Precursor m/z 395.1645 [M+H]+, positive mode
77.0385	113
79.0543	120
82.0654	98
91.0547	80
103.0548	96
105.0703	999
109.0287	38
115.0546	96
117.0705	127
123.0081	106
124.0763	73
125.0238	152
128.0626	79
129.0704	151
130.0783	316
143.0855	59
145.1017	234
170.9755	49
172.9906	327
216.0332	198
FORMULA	C19H26N2O5S
FRAGMENTS	216.0332 C8H10NO4S+, 172.9906 C6H5O4S+, 145.1017 C11H13+, 130.0783 C10H10+, 105.0703 C8H9+
DIAGNOSTIC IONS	77.0385 = phenyl
RDBE	8
SMILES	Cc1ccc(CC(CO)CNC(=O)c2cc(S(=O)(=O)N(C)C)c(C)o2)cc1
INSTRUMENT	Bruker timsTOF Pro 2
COLLISION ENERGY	60 eV
CCS	194.9
